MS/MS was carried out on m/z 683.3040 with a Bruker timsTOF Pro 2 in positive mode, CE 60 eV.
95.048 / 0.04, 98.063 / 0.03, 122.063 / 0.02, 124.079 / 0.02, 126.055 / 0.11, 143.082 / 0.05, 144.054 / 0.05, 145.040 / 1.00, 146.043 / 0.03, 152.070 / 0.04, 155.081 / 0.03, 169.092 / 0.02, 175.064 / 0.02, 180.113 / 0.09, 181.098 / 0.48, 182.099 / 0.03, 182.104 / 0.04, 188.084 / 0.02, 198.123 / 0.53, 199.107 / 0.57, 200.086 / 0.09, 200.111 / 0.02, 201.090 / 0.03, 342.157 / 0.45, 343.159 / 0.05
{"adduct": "[2M+H]+", "formula": "C17H19N5O3", "rdbe": "11", "smiles": "CNC(=O)C1CC(=O)N(C2CN(C(=O)c3c[nH]c4cccnc34)C2)C1"}
